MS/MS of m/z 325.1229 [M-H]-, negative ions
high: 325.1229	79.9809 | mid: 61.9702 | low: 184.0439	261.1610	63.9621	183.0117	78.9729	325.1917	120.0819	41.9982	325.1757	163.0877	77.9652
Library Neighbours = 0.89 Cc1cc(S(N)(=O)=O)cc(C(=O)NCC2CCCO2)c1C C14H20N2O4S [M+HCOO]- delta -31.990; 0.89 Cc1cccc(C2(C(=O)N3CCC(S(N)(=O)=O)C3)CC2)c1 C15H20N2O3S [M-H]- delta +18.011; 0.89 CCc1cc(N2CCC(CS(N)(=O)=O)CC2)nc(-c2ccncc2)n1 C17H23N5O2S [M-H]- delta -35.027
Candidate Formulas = C15H22N2O4S (+0.5 ppm), C10H23ClN6O2S (+3.1 ppm), C13H27O5PS (-4.6 ppm); 27 CHNOPSFCl formulas within 5 ppm
Formula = C15H22N2O4S
Smiles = Cc1cc(C(=O)NC2CCCOCC2)cc(S(N)(=O)=O)c1C
Instrument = Orbitrap ID-X
Collision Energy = merged NCE 20/45/60
